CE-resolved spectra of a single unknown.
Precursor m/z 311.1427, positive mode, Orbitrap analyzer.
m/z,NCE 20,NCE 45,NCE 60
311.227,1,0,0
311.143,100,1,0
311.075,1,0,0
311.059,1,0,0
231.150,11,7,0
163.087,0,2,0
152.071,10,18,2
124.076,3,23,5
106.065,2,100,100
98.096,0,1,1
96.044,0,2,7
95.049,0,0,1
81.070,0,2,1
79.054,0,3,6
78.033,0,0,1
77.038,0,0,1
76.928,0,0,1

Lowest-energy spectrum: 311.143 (C15H23N2O3S+) on top. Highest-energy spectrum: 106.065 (C7H8N+) on top.
ADDUCT: [M+H]+
FRAGMENTS: 231.150 C14H19N2O+; 124.076 C7H10NO+; 106.065 C7H8N+
FORMULA: C15H22N2O3S
SMILES: CCc1cccnc1C(=O)N1CCCC(S(C)(=O)=O)CC1
